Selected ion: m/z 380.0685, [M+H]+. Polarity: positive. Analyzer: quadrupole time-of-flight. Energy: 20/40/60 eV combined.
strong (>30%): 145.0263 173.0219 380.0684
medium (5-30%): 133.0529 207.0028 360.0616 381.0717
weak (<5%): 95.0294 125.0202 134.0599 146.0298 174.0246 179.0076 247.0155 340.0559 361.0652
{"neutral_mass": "379.0602", "precursor_ion": "C17H13F3N3O2S+", "formula": "C17H12F3N3O2S", "groups": "amide; methoxy; benzene ring; trifluoromethyl", "smiles": "COc1ccc(-c2nsc(NC(=O)c3ccccc3C(F)(F)F)n2)cc1"}
